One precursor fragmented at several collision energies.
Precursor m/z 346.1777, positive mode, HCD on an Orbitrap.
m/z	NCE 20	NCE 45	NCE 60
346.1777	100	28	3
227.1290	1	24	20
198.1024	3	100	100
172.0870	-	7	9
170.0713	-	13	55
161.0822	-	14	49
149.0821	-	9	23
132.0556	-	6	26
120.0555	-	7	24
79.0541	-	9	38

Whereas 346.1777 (C19H20N7+) is the most intense fragment under gentle conditions, 198.1024 (C12H12N3+) prevails under harsh ones.
Adduct: [M+H]+
Formula: C19H19N7
Smiles: c12ncccc1nc(N1CCC3CN(c4ccc(C#N)cn4)CC31)n2C
Name: 6-(1-{3-methyl-3H-imidazo[4,5-b]pyridin-2-yl}-octahydropyrrolo[2,3-c]pyrrol-5-yl)pyridine-3-carbonitrile
